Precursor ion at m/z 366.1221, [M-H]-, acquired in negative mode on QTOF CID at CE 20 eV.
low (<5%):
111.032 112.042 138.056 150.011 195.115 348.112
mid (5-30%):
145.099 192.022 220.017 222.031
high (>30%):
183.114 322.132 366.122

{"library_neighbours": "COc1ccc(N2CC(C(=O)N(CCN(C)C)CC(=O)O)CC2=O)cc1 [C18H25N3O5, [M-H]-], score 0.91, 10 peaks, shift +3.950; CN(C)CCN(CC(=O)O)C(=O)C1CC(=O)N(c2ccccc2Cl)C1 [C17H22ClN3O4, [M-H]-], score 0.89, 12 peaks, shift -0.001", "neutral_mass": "367.1299", "formula": "C17H22ClN3O4", "smiles": "CN(C)CCN(CC(=O)O)C(=O)C1CC(=O)N(c2ccc(Cl)cc2)C1"}
